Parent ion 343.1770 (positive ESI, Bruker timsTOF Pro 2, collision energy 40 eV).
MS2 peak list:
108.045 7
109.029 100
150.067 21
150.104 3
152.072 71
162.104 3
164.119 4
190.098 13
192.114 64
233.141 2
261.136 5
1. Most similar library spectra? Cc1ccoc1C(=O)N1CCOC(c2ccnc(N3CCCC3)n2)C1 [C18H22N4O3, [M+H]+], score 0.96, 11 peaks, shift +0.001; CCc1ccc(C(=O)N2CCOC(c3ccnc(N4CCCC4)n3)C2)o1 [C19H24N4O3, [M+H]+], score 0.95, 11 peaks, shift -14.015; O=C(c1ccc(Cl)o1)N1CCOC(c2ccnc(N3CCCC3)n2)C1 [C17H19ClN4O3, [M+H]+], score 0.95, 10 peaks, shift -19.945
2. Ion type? [M+H]+
3. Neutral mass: 342.1692
4. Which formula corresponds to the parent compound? C18H22N4O3
5. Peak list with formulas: 192.114 C10H14N3O+; 152.072 C8H10NO2+; 109.029 C6H5O2+
6. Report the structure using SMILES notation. Cc1ccc(C(=O)N2CCOC(c3ccnc(N4CCCC4)n3)C2)o1
